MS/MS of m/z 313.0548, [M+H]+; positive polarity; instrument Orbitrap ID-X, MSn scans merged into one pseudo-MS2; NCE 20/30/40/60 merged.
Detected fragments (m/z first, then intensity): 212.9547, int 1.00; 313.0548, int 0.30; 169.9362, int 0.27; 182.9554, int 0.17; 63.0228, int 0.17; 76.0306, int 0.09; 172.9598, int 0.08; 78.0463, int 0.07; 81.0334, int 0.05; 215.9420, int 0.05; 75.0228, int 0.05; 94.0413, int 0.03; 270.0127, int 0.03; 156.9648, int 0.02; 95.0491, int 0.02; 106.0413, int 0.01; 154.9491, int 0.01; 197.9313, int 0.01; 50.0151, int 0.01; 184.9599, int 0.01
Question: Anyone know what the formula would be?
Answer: C13H17BrN2O2
Question: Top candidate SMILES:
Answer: c1cc(OC)c(C(=O)N2CCN(C)CC2)cc1Br
